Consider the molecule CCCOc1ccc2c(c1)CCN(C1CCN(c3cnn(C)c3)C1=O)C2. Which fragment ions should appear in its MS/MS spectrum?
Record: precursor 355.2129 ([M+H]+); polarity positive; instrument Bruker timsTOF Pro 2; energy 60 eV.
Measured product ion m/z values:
MAJOR (>30%): m/z 108.057 / 110.072 / 121.065 / 132.058 / 164.083
MODERATE (5-30%): m/z 95.061 / 136.051 / 136.088
